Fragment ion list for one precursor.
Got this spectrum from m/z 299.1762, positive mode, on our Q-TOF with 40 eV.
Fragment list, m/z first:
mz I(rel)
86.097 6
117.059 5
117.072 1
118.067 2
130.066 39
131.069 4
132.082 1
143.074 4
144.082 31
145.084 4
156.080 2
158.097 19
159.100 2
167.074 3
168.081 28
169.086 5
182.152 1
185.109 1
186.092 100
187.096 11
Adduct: [M+H-H2O]+
Neutral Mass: 316.1787
Formula: C18H24N2O3
Rdbe: 8
Smiles: C(=O)(NCC1(O)Cc2ccccc2C1)C1CCCCN1C(C)=O
